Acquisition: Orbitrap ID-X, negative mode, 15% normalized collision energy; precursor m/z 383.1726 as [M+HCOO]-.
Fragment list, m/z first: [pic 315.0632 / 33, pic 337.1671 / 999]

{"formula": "C19H22N4O2", "precursor_ion": "C20H23N4O4-", "fragments": "337.1671 C19H21N4O2-", "smiles": "Cc1nc2ccc(NC(=O)CC3(n4cccc4)CCOCC3)cc2[nH]1"}
